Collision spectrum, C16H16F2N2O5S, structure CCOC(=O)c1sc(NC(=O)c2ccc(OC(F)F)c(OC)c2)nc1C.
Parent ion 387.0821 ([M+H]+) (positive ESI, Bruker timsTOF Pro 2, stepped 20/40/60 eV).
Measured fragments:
Mz 77.039 Int 0.037 [C6H5+]; Mz 95.030 Int 0.041; Mz 95.050 Int 0.023 [C6H7O+]; Mz 108.021 Int 0.024; Mz 110.017 Int 0.040
Mz 123.045 Int 0.118 [C7H7O2+]; Mz 151.040 Int 0.641; Mz 173.041 Int 0.049 [C8H7F2O2+]; Mz 201.036 Int 1.000; Mz 387.083 Int 0.435 [C16H17F2N2O5S+]
CCS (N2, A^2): 193.0
